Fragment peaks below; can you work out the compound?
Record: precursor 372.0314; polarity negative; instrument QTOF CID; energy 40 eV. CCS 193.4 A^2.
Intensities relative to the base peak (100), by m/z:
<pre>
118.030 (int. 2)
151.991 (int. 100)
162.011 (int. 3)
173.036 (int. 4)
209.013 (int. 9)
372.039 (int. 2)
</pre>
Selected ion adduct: [M-H]-. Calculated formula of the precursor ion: C18H12Cl2N3O2-. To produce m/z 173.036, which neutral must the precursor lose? C9H7Cl2N. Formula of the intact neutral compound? C18H13Cl2N3O2. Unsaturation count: 13. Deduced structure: c1ccc2cc(Cl)cc(C(=O)Nc3ccc(Cl)c(C(=O)NC)c3)c2n1.
